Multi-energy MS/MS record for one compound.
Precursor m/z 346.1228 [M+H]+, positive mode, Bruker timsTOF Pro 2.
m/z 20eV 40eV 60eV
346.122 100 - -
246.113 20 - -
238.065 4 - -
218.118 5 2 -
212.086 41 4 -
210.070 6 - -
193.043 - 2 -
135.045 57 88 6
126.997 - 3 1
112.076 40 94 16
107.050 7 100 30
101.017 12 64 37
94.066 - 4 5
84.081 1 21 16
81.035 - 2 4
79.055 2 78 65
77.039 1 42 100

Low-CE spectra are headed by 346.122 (C17H20N3O3S+); high-CE spectra are headed by 77.039 (C6H5+).
- Annotate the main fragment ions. 246.113 C14H16NO3+; 212.086 C9H14N3OS+; 135.045 C8H7O2+; 112.076 C6H10NO+; 107.050 C7H7O+; 101.017 C3H5N2S+; 84.081 C5H10N+; 79.055 C6H7+
- From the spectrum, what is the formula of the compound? C17H19N3O3S
- Resolved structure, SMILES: O=C(Nc1nccs1)C1CCN(C(=O)C2CC2c2ccco2)CC1
